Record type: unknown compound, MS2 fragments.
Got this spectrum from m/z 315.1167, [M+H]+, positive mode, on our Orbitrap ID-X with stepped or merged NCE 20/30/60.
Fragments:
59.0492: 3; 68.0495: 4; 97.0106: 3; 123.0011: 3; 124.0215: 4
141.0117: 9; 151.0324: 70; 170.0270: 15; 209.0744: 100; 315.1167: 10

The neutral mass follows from [M+H]+ as 315.1167 - 1.0073 = 314.1094 Da.
Searched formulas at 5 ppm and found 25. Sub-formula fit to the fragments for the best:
C13H21ClF2O4 -0.7 ppm, 83%
C17H18N2O2S +1.7 ppm, 100%
C14H19FN2O3S -2.0 ppm, 100%
C16H20ClFO3 +2.9 ppm, 83%
C12H19ClN6S +4.4 ppm, 87%
Result: C17H18N2O2S (+1.7 ppm, RDBE 10). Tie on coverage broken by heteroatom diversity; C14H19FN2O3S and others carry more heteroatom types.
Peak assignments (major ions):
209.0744 C10H13N2OS+, loss of C7H6O
151.0324 C7H7N2S+, loss of C10H12O2
141.0117 C5H5N2OS+, loss of C12H14O
124.0215 C6H6NS+, loss of C11H13NO2
68.0495 C4H6N+, loss of C13H13NO2S
59.0492 C3H7O+, loss of C14H12N2OS
Substructure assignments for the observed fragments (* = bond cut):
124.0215 *c1csc(C2CC2)n1
59.0492 *OCC(*)C
Output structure CC1COc2ccccc2CN1C(=O)c1csc(C2CC2)n1, formula C17H18N2O2S.
